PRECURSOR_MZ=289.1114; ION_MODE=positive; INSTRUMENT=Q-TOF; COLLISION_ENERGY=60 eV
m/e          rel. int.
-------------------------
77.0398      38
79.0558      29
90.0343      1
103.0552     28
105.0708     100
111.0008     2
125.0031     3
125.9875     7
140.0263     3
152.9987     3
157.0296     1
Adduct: [M+H]+
Neutral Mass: 288.1029
Candidate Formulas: C14H22ClO2P (-1.6 ppm), C16H17ClN2O (+4.1 ppm), C9H20O10 (-5.3 ppm), C11H14F6N2 (-6.9 ppm); 36 CHNOPSFCl formulas within 10 ppm
Formula: C16H17ClN2O
Groups: amide; aniline nitrogen; benzene ring; aryl chloride
Smiles: CNC(=O)c1ccc(NCc2cccc(C)c2)cc1Cl
